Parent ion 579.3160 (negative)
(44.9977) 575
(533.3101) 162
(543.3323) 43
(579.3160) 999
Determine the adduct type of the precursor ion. [M+HCOO]-
How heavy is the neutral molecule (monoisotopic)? 534.3193
Predicted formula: C30H46O8
Which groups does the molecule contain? lactone, alcohol, methoxy, steroid-type tetracycle
Structure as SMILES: COC1C(O)C(C)OC(OC2CCC3(C)C(CCC4C3CCC3(C)C(C5=CC(=O)OC5)CCC43O)C2)C1O
Name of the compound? Neriifolin
Source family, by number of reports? Apocynaceae
MS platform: Orbitrap ID-X
CE: NCE 15%
